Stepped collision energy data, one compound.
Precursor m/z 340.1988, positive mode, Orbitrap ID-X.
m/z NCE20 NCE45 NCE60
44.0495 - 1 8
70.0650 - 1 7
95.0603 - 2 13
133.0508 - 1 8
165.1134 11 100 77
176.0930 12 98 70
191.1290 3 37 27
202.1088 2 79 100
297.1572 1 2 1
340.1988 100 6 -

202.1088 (C10H12N5+) becomes the base peak at high energy, while 340.1988 (C16H22N9+) holds that role at low energy.
Ion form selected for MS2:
[M+H]+
Fragmentation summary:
202.1088 C10H12N5+; 191.1290 C10H15N4+; 176.0930 C8H10N5+; 165.1134 C8H13N4+
Write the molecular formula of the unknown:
C16H21N9
Proposed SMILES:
CN(C)c1cc(N2CCN(c3ncnc4c3cnn4C)CC2)ncn1
